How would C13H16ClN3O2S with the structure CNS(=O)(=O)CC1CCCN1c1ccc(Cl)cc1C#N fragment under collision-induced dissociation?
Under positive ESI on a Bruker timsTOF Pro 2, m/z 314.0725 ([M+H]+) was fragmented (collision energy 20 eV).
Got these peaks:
Medium, 5 to 30%:
283.0309 314.0732
Tall, over 30%:
219.0689 205.0536
